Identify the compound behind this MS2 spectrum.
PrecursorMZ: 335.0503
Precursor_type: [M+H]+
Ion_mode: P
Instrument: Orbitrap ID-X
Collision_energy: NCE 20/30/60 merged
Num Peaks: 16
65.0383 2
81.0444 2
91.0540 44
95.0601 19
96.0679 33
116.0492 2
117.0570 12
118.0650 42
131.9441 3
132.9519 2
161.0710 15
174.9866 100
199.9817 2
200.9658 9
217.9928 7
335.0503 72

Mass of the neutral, [M+H]+ basis: 335.0503 - 1.0073 = 334.0430 Da
The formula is C14H15BrN4O (+0.3 ppm, RDBE 9).
Formulas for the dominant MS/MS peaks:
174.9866 C5H8BrN2+, loss of C9H8N2O
161.0710 C9H9N2O+, loss of C5H7BrN2
118.0650 C8H8N+, loss of C6H8BrN3O
117.0570 C8H7N+, loss of C6H9BrN3O
96.0679 C5H8N2+, loss of C9H8BrN2O
95.0601 C5H7N2+, loss of C9H9BrN2O
91.0540 C7H7+, loss of C7H9BrN4O; benzyl/tropylium
Substructure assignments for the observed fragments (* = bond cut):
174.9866 *c1c(Br)c(C)nn1C
161.0710 *C(=O)NN=Cc1ccccc1C
118.0650 *N=Cc1ccccc1C
117.0570 *N=Cc1ccccc1C
Annotated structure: 4-bromo-1,3-dimethyl-N'-(2-methylbenzylidene)-1H-pyrazole-5-carbohydrazide (C14H15BrN4O), N(N=Cc1ccccc1C)C(=O)c1c(Br)c(C)nn1C
